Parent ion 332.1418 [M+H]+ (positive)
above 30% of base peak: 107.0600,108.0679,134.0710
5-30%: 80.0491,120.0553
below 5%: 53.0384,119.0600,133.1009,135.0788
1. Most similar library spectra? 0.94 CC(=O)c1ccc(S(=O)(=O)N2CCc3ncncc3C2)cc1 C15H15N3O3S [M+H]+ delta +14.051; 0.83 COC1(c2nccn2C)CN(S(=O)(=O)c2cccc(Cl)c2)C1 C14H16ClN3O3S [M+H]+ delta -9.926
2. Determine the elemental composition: C17H21N3O2S
3. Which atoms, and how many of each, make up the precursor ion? C17H22N3O2S+
4. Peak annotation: 134.0710 C7H8N3+, 108.0679 C6H8N2+, 107.0600 C6H7N2+
5. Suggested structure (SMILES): Cc1cc(C)c(C)c(S(=O)(=O)N2CCc3ncncc3C2)c1C
6. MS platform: Orbitrap ID-X
7. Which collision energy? NCE 60
